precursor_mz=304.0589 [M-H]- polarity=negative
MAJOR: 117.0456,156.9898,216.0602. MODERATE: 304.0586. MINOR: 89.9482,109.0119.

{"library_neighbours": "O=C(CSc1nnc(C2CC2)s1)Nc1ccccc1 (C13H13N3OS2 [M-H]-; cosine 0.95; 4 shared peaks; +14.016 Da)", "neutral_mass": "305.0657", "candidate_formulas": "C10H18ClF2NO3S (-0.7 ppm), C12H16ClNO6 (-1.4 ppm), C14H15N3OS2 (+1.7 ppm), C19H12FNS (-4.2 ppm); 61 CHNOPSFCl formulas within 10 ppm", "formula": "C14H15N3OS2", "fragments": "156.9898 C5H5N2S2-", "smiles": "CC(Sc1nnc(C2CC2)s1)C(=O)Nc1ccccc1", "instrument": "Bruker timsTOF Pro 2", "collision_energy": "stepped 20/40/60 eV", "ccs": "172.9"}
